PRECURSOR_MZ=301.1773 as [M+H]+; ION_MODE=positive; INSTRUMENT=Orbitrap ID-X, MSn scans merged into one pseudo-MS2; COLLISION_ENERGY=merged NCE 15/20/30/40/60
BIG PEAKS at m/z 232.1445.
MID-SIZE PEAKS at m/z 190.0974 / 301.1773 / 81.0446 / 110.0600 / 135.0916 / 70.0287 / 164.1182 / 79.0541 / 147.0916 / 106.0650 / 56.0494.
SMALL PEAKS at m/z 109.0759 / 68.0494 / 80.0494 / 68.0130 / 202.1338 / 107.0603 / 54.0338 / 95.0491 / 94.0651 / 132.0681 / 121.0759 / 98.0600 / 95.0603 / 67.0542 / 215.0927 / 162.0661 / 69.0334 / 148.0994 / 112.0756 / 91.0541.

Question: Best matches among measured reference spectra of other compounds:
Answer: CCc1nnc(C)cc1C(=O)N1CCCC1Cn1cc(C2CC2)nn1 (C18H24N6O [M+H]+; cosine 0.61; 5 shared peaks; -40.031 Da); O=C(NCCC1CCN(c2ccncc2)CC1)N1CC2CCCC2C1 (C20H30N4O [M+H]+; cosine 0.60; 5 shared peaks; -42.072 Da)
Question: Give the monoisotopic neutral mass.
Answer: 300.1699
Question: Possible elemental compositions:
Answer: C7H22ClFN10 (-0.4 ppm), C15H20N6O (+0.5 ppm), C11H25FN2O6 (+1.2 ppm), C20H22F2 (+3.6 ppm); 10 CHNOPSFCl formulas within 5 ppm
Question: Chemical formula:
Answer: C15H20N6O
Question: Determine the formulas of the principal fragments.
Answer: 232.1445 C13H18N3O+, 190.0974 C10H12N3O+, 81.0446 C4H5N2+
Question: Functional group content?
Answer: amide, pyrazole
Question: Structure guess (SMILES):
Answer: O=C(CCCn1cncn1)N1CCn2nc(C3CC3)cc2C1
